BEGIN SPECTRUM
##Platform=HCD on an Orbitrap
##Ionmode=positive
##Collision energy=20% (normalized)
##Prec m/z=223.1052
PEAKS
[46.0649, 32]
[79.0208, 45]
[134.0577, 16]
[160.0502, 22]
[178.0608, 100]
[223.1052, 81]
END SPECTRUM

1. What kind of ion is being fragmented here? [M+Na]+
2. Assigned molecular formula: C9H16N2O3
3. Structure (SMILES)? CN(C)C(=O)N1CCC(C(=O)O)CC1
4. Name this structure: 1-(dimethylcarbamoyl)piperidine-4-carboxylic acid
